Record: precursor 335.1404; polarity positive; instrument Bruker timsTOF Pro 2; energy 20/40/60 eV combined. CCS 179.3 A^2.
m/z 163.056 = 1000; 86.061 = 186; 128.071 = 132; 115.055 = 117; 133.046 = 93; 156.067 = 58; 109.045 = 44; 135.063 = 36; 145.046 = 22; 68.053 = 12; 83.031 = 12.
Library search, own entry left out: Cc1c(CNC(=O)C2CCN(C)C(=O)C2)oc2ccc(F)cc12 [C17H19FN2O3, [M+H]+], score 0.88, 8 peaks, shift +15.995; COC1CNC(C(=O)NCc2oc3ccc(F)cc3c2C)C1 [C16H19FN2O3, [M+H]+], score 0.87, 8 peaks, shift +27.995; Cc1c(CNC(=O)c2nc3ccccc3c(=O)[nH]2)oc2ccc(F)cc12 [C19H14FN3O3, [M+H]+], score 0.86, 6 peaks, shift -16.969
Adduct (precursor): [M+H]+
Neutral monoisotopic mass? 334.1329
Predicted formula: C17H19FN2O4
What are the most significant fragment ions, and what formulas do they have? 163.056 C10H8FO+; 128.071 C6H10NO2+; 86.061 C4H8NO+
Which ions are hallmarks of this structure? 109.045 = fluorobenzyl
Any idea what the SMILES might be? CC(=O)N1CC(O)CC1C(=O)NCc1oc2ccc(F)cc2c1C
